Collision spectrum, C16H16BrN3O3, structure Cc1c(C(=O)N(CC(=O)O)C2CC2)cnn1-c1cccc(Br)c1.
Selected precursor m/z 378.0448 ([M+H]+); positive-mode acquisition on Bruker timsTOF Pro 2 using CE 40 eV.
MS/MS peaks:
mz: [156.0690, 184.0635, 195.9765, 237.0030, 262.9820, 378.0460]
i: [75, 141, 244, 94, 999, 62]
